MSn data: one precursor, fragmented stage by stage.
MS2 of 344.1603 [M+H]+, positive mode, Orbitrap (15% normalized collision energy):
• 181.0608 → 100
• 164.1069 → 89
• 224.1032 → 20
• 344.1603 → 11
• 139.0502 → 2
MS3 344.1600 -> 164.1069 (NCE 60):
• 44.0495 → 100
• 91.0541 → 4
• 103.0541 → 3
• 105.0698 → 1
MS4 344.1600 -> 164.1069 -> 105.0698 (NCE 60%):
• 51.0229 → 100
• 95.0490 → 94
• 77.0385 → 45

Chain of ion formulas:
C18H22N3O4+ -(C8H8N2O3)-> C10H14NO+ -(C2H5NO)-> C8H9+
{"formula": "C18H21N3O4", "smiles": "Cc1[nH]c(=O)[nH]c(=O)c1CCC(=O)N1CCOCC1c1ccccc1"}
